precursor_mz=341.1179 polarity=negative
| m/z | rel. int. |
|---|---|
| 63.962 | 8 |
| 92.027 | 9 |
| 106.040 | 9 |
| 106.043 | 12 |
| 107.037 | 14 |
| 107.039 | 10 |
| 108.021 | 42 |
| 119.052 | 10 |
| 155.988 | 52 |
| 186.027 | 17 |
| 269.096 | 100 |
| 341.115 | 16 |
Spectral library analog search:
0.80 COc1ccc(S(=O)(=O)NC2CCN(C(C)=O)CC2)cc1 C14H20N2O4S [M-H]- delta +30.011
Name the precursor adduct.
[M-H]-
Enter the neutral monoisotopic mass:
342.1249
Formulas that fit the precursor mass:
C15H22N2O5S (+0.7 ppm), C10H17F3N6O4 (-3.4 ppm), C12H20F2N2O7 (+3.9 ppm), C17H23ClO5 (+5.2 ppm), C11H16ClFN10 (+5.8 ppm); 74 CHNOPSFCl formulas within 10 ppm
Deduce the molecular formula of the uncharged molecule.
C15H22N2O5S
Write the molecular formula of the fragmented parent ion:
C15H21N2O5S-
What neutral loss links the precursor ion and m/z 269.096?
C3H4O2
Substructures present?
methoxy; sulfonamide; carbamate; benzene ring; piperidine
Which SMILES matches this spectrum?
CCOC(=O)N1CCC(NS(=O)(=O)c2ccc(OC)cc2)CC1
MS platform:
Bruker timsTOF Pro 2
CE:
40 eV
CCS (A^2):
186.8
